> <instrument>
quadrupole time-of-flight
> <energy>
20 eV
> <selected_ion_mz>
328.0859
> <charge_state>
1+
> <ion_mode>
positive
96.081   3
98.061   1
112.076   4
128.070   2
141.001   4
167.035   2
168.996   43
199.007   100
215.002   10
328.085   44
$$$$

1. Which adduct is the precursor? [M+H]+
2. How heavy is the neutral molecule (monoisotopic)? 327.0777
3. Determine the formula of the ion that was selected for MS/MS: C14H18NO6S+
4. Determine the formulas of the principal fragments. 215.002 C8H7O5S+, 199.007 C8H7O4S+, 168.996 C7H5O3S+, 141.001 C6H5O2S+, 112.076 C6H10NO+
5. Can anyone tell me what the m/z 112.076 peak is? C6H10NO+
6. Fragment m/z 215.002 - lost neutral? C6H11NO
7. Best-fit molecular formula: C14H17NO6S
8. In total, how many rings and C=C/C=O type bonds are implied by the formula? 7
9. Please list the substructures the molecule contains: carboxylic acid, methoxy, sulfonamide, benzene ring
10. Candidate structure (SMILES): COc1cc(C(=O)O)ccc1S(=O)(=O)N(C1CC1)C1COC1
